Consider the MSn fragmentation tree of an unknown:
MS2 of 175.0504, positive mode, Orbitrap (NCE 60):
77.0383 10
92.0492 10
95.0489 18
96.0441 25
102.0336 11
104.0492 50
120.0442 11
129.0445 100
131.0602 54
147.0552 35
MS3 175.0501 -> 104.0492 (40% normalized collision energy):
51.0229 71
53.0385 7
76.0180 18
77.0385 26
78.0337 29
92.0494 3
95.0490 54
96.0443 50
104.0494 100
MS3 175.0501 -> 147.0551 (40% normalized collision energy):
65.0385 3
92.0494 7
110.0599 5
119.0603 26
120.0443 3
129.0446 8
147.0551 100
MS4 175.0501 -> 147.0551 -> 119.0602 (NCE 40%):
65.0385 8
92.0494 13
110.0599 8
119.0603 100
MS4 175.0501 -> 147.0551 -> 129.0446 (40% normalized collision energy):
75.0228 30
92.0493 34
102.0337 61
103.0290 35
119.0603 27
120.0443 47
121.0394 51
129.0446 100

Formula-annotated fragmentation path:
C9H7N2O2+ -(CO)-> C8H7N2O+ -(CO)-> C7H7N2+
C9H7N2O2+ -(CO)-> C8H7N2O+ -(H2O)-> C8H5N2+
ADDUCT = [M+H]+
FORMULA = C9H6N2O2
NAME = 1,5-Naphthyridine-3-carboxylic acid
SMILES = O=C(O)c1cnc2cccnc2c1
